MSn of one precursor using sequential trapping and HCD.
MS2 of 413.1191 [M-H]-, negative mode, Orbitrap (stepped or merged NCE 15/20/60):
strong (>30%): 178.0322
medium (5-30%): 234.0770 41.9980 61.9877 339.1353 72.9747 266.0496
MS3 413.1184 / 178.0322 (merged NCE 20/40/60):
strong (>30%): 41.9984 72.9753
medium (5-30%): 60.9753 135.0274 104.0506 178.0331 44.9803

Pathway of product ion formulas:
C22H17N6OS-, minus C13H9N5 gives C9H8NOS-
Formula: C22H18N6OS
Smiles: c12nnc(SCC(=O)NCc3ccccc3)n1ccn1nc(-c3ccccc3)cc21
Name: N-BENZYL-2-[(9-PHENYLPYRAZOLO[1,5-A][1,2,4]TRIAZOLO[3,4-C]PYRAZIN-3-YL)SULFANYL]ACETAMIDE
